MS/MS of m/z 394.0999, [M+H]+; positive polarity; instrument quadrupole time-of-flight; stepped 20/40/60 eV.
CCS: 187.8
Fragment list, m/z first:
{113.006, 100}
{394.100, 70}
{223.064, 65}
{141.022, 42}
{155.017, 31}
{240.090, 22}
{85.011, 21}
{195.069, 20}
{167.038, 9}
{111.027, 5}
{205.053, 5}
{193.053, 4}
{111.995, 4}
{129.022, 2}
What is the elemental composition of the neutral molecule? C18H20ClN3O3S. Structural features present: carboxylic acid, amide, aniline nitrogen, pyridine, piperidine, thiophene, aryl chloride. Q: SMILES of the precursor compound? O=C(O)CC(NC(=O)C1CCN(c2ccc(Cl)cn2)CC1)c1cccs1.
